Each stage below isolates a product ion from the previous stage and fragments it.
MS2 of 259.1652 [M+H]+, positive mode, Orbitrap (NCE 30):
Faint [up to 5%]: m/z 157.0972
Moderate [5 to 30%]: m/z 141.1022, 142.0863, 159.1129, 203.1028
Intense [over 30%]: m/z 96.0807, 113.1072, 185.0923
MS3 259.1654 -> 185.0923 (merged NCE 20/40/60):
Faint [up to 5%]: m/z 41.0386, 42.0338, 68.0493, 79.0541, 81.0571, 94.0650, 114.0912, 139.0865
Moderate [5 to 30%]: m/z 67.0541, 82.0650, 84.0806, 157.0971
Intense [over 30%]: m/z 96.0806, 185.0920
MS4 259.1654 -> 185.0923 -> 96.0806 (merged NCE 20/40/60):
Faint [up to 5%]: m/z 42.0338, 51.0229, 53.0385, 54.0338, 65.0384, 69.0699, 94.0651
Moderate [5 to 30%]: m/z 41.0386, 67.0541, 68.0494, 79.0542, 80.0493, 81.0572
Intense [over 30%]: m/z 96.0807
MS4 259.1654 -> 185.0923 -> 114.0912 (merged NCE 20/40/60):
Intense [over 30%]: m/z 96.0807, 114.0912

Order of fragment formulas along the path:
C12H23N2O4+ -(C4H10O)-> C8H13N2O3+ -(C2H3NO3)-> C6H10N+
C12H23N2O4+ -(C4H10O)-> C8H13N2O3+ -(C2HNO2)-> C6H12NO+
So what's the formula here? C12H22N2O4. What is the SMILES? NC(C(=O)O)C1CCN(C(=O)OC(C)(C)C)CC1.
